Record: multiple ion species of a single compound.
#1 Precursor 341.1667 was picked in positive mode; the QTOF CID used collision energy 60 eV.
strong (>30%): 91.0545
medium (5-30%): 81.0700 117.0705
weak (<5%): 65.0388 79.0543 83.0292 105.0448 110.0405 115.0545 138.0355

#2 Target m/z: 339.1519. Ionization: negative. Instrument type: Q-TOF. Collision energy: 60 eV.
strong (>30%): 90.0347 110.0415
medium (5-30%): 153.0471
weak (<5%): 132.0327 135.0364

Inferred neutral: 340.1594 from 341.1667 as [M+H]+; 340.1592 from 339.1519 as [M-H]-
Q: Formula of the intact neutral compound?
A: C20H21FN2O2
Q: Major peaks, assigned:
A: from the [M+H]+ precursor, 110.0405 C6H5FN+, 91.0545 C7H7+, 81.0700 C6H9+, 79.0543 C6H7+
Q: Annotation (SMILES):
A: NC(=O)c1cc(NC(=O)C2CCCC2Cc2ccccc2)ccc1F
Q: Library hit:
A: 5-(2-benzylcyclopentaneamido)-2-fluorobenzamide
